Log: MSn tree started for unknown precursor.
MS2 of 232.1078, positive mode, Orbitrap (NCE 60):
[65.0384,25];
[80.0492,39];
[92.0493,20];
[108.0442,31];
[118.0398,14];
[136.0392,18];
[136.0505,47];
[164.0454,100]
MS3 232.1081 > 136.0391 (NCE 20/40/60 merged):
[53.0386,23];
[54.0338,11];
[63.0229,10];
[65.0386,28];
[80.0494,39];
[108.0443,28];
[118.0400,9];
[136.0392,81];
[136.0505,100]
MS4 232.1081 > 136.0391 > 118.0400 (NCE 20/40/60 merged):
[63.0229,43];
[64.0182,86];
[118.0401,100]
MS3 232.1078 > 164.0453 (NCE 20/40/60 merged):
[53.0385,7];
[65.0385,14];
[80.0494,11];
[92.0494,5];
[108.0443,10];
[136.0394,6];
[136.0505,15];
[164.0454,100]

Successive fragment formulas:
C12H14N3O2+ -(C5H8)-> C7H6N3O2+
Precursor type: [M+H]+. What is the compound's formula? C12H13N3O2. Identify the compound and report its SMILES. O=C(O)c1cnc2c(cnn2C2CCCC2)c1.
